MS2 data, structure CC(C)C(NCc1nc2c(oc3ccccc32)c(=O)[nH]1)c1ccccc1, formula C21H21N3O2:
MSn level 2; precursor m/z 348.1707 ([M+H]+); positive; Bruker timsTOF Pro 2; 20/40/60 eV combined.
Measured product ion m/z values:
above 30% of base peak: 133.1014 [C10H13+] 91.0543 [C7H7+]
5-30%: 348.1709 [C21H22N3O2+] 216.0770 [C11H10N3O2+] 199.0504 [C11H7N2O2+] 105.0699 [C8H9+]
below 5%: 172.0403 169.0399 [C10H5N2O+]
Ion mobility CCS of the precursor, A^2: 186.2
